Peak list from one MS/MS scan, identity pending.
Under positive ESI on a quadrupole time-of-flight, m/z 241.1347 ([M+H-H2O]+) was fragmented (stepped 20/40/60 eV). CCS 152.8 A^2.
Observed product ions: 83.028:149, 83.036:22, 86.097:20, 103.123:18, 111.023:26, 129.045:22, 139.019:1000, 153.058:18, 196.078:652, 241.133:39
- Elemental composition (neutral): C15H18N2O2
- Proposed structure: CC1CN(Cc2cc3ccccc3o2)CC1C(N)=O
